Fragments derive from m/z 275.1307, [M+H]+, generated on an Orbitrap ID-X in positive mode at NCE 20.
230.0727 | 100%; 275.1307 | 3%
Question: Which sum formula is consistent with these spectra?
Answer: C16H19ClN2
Question: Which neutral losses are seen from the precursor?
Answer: C2H7N (dimethylamine or ethylamine) to 230.0727
Question: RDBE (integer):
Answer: 8
Question: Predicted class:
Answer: Organoheterocyclic compounds > Pyridines and derivatives > Pheniramines
Question: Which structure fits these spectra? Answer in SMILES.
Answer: CN(C)CCC(c1ccc(Cl)cc1)c1ccccn1
Question: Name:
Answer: Dexchlorpheniramine
